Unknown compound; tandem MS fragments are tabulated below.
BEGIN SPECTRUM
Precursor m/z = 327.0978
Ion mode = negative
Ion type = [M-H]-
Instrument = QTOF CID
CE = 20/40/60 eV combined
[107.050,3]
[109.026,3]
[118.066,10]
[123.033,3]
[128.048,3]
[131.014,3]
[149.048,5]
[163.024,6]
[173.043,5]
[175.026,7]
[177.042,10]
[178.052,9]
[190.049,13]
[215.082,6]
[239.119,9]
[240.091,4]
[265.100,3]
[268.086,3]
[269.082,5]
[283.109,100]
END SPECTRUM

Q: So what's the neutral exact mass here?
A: 328.1059
Q: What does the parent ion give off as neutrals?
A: CO2 (carbon dioxide) to 283.109
Q: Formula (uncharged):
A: C17H16N2O5
Q: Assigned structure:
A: CN(C(=O)c1ccc(C(=O)O)o1)C1CCN(c2ccccc2)C1=O
